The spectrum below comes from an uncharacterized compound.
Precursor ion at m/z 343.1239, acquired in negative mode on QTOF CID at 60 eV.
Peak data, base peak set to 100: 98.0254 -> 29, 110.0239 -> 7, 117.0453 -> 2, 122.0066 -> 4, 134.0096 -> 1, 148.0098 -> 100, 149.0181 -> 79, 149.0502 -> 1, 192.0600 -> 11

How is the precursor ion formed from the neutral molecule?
[M-H]-
Deduce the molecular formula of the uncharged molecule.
C17H20N4O2S
SMILES:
c1cccc2sc(NCCNC(=O)C3CC(=O)N(C4CC4)C3)nc12
